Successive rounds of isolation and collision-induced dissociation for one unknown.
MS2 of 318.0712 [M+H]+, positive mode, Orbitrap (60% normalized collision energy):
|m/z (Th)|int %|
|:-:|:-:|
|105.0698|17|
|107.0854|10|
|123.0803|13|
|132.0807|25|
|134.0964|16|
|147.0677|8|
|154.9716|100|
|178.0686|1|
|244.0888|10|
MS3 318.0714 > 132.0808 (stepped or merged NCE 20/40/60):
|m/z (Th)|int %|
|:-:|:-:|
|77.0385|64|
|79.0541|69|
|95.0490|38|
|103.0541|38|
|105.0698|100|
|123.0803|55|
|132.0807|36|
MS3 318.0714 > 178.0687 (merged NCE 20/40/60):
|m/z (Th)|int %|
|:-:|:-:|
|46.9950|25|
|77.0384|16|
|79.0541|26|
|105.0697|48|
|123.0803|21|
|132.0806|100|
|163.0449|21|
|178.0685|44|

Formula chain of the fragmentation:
C17H17ClNOS+ -(C8H7ClOS)-> C9H10N+
C17H17ClNOS+ -(C7H5ClO)-> C10H12NS+
FORMULA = C17H16ClNOS
SMILES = Cc1cc(C)cc(N2C(=O)CSC2c2ccccc2Cl)c1
